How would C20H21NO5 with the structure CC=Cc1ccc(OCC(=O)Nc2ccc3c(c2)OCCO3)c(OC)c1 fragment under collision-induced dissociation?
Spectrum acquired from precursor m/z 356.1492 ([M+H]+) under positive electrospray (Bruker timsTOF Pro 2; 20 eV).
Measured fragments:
intense, over 30%:
164.0714 193.0740 356.1495 177.0918 192.0663 296.1291 152.0712
moderate, 5 to 30%:
147.0812 162.0680 163.0757 164.0847 149.0603
CCS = 191.4
